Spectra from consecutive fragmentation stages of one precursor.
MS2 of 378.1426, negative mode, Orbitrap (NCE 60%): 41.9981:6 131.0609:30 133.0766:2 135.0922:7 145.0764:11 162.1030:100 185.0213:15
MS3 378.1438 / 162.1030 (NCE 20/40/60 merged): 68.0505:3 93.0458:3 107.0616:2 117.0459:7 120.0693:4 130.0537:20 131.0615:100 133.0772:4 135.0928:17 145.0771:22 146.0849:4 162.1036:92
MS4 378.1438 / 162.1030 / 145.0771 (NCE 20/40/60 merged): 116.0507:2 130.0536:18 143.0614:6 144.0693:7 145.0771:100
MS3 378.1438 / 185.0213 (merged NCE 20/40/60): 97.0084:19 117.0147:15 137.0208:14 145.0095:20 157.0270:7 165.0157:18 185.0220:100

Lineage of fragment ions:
C19H19F3N3O2-, minus C10H7F3O2 gives C9H12N3-, minus H3N gives C9H9N2-
{"adduct": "[M-H]-", "formula": "C19H20F3N3O2", "smiles": "O=C(Cc1ccc(C(F)(F)F)cc1)N1CCc2[nH]cnc2C12CCOCC2"}
